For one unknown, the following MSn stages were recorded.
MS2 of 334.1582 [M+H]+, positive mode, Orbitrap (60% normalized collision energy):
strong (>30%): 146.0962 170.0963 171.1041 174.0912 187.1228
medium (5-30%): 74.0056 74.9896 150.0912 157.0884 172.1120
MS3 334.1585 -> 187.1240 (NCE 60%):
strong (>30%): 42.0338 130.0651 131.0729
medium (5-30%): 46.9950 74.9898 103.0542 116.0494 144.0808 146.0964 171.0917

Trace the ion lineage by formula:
C17H24N3O2S+ -(C5H9NO2S)-> C12H15N2+
Question: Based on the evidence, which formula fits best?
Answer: C17H23N3O2S
Question: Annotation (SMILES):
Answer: CCOC(=O)C1=C(C)NC(SC)=NC1c1ccc(N(C)C)cc1
